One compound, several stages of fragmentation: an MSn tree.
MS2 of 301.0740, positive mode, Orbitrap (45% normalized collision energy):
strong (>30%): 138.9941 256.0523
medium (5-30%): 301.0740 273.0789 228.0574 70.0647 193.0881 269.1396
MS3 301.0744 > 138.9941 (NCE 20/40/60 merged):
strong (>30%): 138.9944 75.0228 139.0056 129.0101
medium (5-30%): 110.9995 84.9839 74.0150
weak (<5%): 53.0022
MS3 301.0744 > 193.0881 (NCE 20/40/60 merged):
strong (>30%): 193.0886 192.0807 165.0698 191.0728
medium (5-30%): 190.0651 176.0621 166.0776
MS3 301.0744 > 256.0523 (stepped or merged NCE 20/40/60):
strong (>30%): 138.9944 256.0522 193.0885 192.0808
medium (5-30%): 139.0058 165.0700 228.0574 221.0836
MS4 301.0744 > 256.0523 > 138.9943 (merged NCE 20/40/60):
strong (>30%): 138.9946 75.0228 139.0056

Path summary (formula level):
C16H14ClN2O2+ -(C2H3ClNO2)-> C14H11N+
C16H14ClN2O2+ -(CH3NO)-> C15H11ClNO+
Which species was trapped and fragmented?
[M+H]+
Candidate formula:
C16H13ClN2O2
Output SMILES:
C1CCCN1c1cc(-c2ccc(Cl)cc2)oc(=O)c1C#N
Which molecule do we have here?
6-(4-chlorophenyl)-2-oxo-4-(1-pyrrolidinyl)-2H-pyran-3-carbonitrile
